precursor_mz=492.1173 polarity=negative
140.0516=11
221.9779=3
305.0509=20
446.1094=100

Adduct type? [M+HCOO]-
exact_mass_neutral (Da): 447.1184
From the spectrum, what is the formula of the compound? C22H23ClFN3O2S
Structure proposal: CC(C)(C)c1nc(-c2cccc(Cl)c2)c(CNC(=O)Nc2ccc(CO)c(F)c2)s1
Instrument: Orbitrap ID-X
Energy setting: NCE 15
